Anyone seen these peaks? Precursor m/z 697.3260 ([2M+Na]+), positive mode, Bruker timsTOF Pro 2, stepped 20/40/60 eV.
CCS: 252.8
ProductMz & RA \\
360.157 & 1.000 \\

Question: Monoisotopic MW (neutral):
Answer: 337.1678
Question: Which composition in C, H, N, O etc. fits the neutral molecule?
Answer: C21H23NO3
Question: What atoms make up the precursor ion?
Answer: C42H46N2NaO6+
